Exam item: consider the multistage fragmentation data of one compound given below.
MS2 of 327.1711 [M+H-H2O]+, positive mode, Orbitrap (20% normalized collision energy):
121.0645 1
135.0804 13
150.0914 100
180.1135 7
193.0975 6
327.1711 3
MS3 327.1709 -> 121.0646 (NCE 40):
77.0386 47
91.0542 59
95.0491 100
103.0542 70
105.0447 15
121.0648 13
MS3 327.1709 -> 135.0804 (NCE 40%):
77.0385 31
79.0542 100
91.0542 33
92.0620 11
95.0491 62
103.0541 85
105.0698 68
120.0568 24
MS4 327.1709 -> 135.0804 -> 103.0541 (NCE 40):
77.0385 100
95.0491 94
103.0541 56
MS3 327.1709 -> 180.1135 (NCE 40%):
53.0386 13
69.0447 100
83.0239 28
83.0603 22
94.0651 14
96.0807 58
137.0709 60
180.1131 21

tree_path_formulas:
C19H23N2O3+ -(C11H14N2O2)-> C8H9O+
C19H23N2O3+ -(C10H12N2O2)-> C9H11O+ -(CH4O)-> C8H7+
Chemical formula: C19H24N2O4. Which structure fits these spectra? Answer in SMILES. COc1cccc(C(O)CNC(=O)NC(C)c2cccc(OC)c2)c1.
